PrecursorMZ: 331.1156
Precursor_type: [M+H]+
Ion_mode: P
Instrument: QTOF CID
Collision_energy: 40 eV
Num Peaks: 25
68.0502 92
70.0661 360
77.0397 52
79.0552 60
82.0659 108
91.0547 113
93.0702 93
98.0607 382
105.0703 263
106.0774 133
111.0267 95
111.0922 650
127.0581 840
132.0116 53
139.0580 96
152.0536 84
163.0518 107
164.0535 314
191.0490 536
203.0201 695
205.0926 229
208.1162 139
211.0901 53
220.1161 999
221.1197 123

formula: C14H22N2O3S2
smiles: CNC(=O)C1CCN(S(=O)(=O)c2ccc(C(C)(C)C)s2)C1
